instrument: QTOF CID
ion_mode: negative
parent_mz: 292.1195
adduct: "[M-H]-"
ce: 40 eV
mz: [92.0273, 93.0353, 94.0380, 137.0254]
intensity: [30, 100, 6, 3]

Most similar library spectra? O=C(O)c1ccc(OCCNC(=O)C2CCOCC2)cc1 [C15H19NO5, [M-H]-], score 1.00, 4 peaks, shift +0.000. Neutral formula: C15H19NO5. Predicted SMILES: O=C(O)c1ccc(OCCNC(=O)C2CCCCO2)cc1. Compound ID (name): 4-{2-[(oxan-2-yl)formamido]ethoxy}benzoic acid.
